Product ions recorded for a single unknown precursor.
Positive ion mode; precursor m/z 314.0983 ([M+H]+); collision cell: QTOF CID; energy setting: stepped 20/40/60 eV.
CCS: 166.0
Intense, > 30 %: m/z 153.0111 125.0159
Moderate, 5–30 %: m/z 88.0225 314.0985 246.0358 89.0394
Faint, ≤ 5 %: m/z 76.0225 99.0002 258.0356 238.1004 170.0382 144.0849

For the [M+H]+ case the neutral comes to 314.0983 - 1.0073 = 313.0910 Da.
Accurate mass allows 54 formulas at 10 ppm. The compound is C15H20ClNO2S (+2.2 ppm, 6 rings plus double bonds).
The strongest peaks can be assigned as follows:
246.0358 C10H13ClNO2S+, loss of C5H8
153.0111 C8H6ClO+, loss of C7H15NOS
125.0159 C7H6Cl+, loss of C8H15NO2S; chlorobenzyl
89.0394 C7H5+, loss of C8H16ClNO2S
88.0225 C3H6NS+, loss of C12H15ClO2
76.0225 C2H6NS+, loss of C13H15ClO2
Identified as Cc1ccc(C(=O)N2CCS(=O)C(C)(C)CC2)c(Cl)c1 (molecular formula C15H20ClNO2S).
